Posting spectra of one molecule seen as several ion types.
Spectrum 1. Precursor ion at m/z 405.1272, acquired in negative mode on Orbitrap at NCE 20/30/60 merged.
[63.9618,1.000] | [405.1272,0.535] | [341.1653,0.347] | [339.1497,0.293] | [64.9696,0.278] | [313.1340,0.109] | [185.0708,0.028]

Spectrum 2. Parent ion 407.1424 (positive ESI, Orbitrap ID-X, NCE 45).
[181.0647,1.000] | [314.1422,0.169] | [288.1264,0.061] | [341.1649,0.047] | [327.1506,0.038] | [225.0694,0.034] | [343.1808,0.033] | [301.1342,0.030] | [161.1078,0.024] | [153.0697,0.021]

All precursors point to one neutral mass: 406.1345 from 405.1272 as [M-H]-; 406.1351 from 407.1424 as [M+H]+.
FORMULA: C23H22N2O3S
FRAGMENTS: from the [M+H]+ precursor, 341.1649 C23H21N2O+; 327.1506 C22H19N2O+; 314.1422 C21H18N2O+; 288.1264 C19H16N2O+; 181.0647 C13H9O+
SMILES: O=C(Nc1ccc(N2CCCCS2(=O)=O)cc1)c1ccc(-c2ccccc2)cc1
